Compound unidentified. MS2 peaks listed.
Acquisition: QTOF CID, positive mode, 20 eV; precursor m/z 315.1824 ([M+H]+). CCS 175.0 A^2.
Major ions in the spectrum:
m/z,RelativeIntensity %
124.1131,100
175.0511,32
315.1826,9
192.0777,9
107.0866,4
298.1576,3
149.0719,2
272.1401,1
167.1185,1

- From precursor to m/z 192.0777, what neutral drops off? C8H13N
- Elemental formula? C17H22N4O2
- What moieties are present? amide, primary amine, furan, pyrazole
- Annotated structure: Cn1cc(-c2ccoc2C(=O)NC2CCC3(CC2)CC3N)cn1
- What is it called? N-{1-aminospiro[2.5]octan-6-yl}-3-(1-methyl-1H-pyrazol-4-yl)furan-2-carboxamide
